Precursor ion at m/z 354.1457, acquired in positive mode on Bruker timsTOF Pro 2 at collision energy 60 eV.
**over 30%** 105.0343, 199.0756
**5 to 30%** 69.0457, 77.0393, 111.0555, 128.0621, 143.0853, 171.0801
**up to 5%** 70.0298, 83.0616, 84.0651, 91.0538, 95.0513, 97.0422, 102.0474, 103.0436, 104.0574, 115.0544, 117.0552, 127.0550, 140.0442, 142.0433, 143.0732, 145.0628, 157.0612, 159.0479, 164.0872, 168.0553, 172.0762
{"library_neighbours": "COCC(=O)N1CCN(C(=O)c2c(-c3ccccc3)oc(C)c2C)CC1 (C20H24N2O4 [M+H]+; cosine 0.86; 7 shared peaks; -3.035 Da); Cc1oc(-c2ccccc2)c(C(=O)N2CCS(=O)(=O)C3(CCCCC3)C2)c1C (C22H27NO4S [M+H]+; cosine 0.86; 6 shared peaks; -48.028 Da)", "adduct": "[M+H]+", "candidate_formulas": "C19H19N3O4 (+2.5 ppm), C14H19F4N3O3 (+6.1 ppm), C10H18F3N9S (+7.4 ppm), C12H24N3O7P (+9.2 ppm); 64 CHNOPSFCl formulas within 10 ppm", "formula": "C19H19N3O4", "fragments": "199.0756 C13H11O2+, 105.0343 C7H5O+, 77.0393 C6H5+", "diagnostic_ions": "77.0393 = phenyl", "smiles": "Cc1oc(-c2ccccc2)c(C(=O)N2CCN3C(=O)NC(=O)C3C2)c1C", "name": "7-(4,5-dimethyl-2-phenylfuran-3-carbonyl)-octahydroimidazo[1,5-a]pyrazine-1,3-dione"}
